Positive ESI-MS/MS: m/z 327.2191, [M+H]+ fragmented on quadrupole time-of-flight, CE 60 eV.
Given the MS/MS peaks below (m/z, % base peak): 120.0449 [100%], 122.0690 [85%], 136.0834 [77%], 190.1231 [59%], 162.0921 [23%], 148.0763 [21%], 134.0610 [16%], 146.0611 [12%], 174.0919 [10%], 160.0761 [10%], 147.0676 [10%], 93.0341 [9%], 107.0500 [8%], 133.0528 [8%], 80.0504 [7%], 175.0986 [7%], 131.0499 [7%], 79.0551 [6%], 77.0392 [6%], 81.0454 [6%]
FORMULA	C19H26N4O
SMILES	Cc1nnc(COc2ccccc2N2CCCC(C)C2)n1C1CC1
